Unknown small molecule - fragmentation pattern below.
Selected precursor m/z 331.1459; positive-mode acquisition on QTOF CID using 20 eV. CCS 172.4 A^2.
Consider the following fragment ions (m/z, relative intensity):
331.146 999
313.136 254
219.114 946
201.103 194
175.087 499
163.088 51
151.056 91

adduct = [M+H]+
precursor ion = C18H20FN2O3+
formula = C18H19FN2O3
smiles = CCn1c(=O)n(CC(O)COc2ccccc2F)c2ccccc21
name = 1-ethyl-3-[3-(2-fluorophenoxy)-2-hydroxypropyl]-2,3-dihydro-1H-1,3-benzodiazol-2-one
